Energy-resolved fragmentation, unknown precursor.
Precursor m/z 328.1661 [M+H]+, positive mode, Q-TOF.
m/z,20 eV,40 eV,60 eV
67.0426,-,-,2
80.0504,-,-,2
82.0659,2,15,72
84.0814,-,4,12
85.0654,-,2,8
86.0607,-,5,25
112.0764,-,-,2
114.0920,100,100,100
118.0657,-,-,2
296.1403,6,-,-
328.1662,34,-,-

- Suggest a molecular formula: C18H21N3O3
- So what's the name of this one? 2-{2-[(3-methoxypyrrolidin-1-yl)methyl]-1,3-oxazole-4-carbonyl}-2,3-dihydro-1H-isoindole
- Tentative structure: COC1CCN(Cc2nc(C(=O)N3Cc4ccccc4C3)co2)C1
